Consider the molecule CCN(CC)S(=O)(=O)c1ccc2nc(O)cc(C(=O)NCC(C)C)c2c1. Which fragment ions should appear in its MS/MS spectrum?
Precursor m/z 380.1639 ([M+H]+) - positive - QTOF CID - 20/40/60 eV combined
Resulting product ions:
Masse 380.1654, Int. 100 = C18H26N3O4S+ / Masse 187.0513, Int. 72 = C10H7N2O2+ / Masse 307.0758, Int. 64 = C14H15N2O4S+ / Masse 243.1138, Int. 36 = C14H15N2O2+ / Masse 159.0567, Int. 23 = C9H7N2O+ / Masse 131.0612, Int. 15 / Masse 145.0530, Int. 12 = C9H7NO+ / Masse 132.0453, Int. 9 / Masse 104.0505, Int. 6 / Masse 261.1245, Int. 6 / Masse 233.9863, Int. 5 = C10H4NO4S+ / Masse 72.0825, Int. 5 = C4H10N+ / Masse 203.0459, Int. 4 / Masse 188.0350, Int. 4 / Masse 245.1274, Int. 3 = C14H17N2O2+ / Masse 325.0860, Int. 3
CCS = 193.8
